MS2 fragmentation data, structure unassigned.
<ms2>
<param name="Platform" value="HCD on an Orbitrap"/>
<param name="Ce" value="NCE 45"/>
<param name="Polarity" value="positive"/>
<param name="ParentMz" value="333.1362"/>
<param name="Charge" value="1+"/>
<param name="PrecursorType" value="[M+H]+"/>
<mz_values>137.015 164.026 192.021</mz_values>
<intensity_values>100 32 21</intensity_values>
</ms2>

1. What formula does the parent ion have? C18H22ClN2O2+
2. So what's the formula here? C18H21ClN2O2
3. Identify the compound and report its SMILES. Clc1ccc(-c2nc(CN3CCOC4CCCCC43)co2)cc1
